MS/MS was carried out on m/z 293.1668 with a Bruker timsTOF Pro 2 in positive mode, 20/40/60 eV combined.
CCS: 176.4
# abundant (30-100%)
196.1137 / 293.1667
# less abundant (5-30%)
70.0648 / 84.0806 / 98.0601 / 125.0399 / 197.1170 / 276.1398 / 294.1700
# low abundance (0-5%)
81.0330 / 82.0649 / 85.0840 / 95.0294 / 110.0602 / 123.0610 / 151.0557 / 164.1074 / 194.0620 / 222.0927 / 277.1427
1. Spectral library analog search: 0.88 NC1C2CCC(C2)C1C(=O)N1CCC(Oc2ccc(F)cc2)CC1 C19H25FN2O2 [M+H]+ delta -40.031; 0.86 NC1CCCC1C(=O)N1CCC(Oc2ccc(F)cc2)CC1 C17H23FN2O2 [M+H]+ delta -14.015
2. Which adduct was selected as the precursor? [M+H]+
3. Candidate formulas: C17H25O2P (+1.1 ppm), C13H22F2N2O3 (-1.1 ppm), C16H21FN2O2 (+2.8 ppm), C14H26FO3P (-2.9 ppm); 15 CHNOPSFCl formulas within 10 ppm
4. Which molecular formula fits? C16H21FN2O2
5. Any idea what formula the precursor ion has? C16H22FN2O2+
6. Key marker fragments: 84.0806 = tetrahydropyridinium (piperidine type)
7. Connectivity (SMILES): NC1CC(C(=O)N2CCC(Oc3cccc(F)c3)CC2)C1
8. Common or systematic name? (1s,3s)-3-[4-(3-fluorophenoxy)piperidine-1-carbonyl]cyclobutan-1-amine
